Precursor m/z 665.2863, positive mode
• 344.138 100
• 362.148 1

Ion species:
[2M+Na]+
Chemical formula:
C19H19N3O2
Exercise: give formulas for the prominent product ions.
344.138 C19H19N3NaO2+
Instrument:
Bruker timsTOF Pro 2
Energy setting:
20/40/60 eV combined
CCS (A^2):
257.3
